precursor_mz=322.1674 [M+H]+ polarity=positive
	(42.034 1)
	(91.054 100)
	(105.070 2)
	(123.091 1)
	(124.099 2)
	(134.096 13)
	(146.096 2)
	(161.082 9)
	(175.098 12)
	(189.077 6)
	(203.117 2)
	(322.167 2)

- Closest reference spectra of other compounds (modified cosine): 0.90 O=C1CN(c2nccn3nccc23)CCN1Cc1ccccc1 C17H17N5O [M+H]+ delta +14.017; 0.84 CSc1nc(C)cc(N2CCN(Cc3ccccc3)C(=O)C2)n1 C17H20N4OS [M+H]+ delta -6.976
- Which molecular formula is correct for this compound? C18H19N5O
- Main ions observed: 189.077 C9H9N4O+, 175.098 C9H11N4+, 161.082 C8H9N4+, 134.096 C9H12N+, 91.054 C7H7+
- Which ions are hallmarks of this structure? 91.054 = benzyl/tropylium
- Annotation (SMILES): Cn1c(N2CCN(Cc3ccccc3)C(=O)C2)nc2cccnc21
- Instrument: Orbitrap ID-X
- CE: 45% (normalized)
